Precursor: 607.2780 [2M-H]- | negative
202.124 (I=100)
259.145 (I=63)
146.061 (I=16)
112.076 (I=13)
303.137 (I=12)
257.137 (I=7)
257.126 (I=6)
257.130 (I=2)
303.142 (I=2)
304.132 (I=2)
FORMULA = C16H20N2O4
FRAGMENTS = 259.145 C15H19N2O2-; 202.124 C13H16NO-; 146.061 C9H8NO-
RDBE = 8
SMILES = C1(C(=O)NCc2ccc(C(=O)NCC(=O)O)cc2)CCCC1
INSTRUMENT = Bruker timsTOF Pro 2
COLLISION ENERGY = 60 eV
CCS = 247.1
